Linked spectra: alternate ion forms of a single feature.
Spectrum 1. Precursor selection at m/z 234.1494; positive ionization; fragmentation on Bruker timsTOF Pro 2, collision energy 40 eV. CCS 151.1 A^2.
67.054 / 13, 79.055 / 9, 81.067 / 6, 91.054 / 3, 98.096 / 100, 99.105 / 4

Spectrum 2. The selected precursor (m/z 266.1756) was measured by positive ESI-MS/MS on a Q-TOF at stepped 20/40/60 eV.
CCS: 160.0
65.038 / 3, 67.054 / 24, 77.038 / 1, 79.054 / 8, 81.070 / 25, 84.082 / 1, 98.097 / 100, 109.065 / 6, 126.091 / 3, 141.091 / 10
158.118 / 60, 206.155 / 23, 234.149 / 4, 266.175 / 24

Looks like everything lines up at 265.1683 from 234.1494 as [M+H-CH3OH]+, 265.1683 from 266.1756 as [M+H]+ neutral.
formula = C15H23NO3
fragments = from the [M+H]+ precursor, 206.155 C13H20NO+, 158.118 C8H16NO2+, 98.097 C6H12N+, 81.070 C6H9+, 67.054 C5H7+
smiles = N(C(=O)CC1C=CCC1)C1(C(=O)OC)CCCCC1
